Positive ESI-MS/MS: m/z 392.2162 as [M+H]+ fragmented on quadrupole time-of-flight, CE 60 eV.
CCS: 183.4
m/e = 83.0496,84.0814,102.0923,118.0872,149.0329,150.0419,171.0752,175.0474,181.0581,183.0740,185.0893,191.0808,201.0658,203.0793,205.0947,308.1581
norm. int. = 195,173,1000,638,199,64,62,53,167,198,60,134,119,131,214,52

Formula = C18H28F3N3O3
Smiles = CN(CC(O)COC1CCOCC1)CC1CCc2nc(C(F)(F)F)cn2C1
